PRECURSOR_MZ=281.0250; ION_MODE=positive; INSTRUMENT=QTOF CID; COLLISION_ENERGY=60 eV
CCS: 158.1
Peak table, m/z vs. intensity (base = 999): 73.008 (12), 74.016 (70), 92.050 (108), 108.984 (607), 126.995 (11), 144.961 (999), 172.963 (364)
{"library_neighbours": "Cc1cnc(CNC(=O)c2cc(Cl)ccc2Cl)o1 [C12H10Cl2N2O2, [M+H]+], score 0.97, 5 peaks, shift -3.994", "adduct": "[M+H]+", "neutral_mass": "280.0170", "formula": "C13H10Cl2N2O", "smiles": "Cc1ccnc(NC(=O)c2cc(Cl)ccc2Cl)c1"}
